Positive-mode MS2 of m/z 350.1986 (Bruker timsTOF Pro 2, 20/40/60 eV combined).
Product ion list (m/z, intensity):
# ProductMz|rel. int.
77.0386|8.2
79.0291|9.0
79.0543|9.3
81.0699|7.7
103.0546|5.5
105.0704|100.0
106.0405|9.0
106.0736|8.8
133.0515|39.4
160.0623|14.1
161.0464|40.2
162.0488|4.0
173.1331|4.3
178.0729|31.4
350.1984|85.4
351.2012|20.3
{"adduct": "[M+H]+", "formula": "C20H23N5O", "smiles": "Cc1cccc(C2(CNC(=O)Cc3nc4ncccn4n3)CCCC2)c1"}
